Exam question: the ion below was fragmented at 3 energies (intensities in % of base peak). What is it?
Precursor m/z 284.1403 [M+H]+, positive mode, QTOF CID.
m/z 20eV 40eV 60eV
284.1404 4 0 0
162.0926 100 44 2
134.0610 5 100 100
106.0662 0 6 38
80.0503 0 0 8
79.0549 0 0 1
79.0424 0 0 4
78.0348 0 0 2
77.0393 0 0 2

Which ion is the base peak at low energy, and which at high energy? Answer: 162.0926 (C10H12NO+) and 134.0610 (C8H8NO+), respectively.
{"fragments": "162.0926 C10H12NO+, 134.0610 C8H8NO+, 106.0662 C7H8N+", "formula": "C16H17N3O2", "smiles": "c1cnccc1C(=O)NC1CCCOC1c1ccncc1"}
